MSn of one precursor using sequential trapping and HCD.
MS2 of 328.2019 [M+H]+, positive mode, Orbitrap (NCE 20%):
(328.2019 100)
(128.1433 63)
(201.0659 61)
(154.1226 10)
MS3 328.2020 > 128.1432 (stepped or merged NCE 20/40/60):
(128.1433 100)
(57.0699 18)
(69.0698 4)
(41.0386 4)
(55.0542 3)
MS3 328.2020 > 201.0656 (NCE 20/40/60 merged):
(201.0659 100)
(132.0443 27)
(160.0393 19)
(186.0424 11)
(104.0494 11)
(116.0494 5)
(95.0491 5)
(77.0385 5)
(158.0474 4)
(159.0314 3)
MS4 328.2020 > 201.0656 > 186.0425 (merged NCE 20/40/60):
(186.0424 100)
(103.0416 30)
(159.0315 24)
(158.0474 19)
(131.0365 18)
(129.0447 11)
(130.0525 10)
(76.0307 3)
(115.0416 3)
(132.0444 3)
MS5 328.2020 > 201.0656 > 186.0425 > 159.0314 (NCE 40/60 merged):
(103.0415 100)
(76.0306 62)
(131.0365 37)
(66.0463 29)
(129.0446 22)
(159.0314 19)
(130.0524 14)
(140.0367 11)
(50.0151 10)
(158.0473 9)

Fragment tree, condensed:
C19H26N3O2+ -(C11H8N2O2)-> C8H18N+
C19H26N3O2+ -(C8H17N)-> C11H9N2O2+ -(CH3)-> C10H6N2O2+ -(CHN)-> C9H5NO2+
{"formula": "C19H25N3O2", "smiles": "Cn1ccc2ccc(NC(=O)N3CCC(C(C)(C)C)C3)cc2c1=O"}
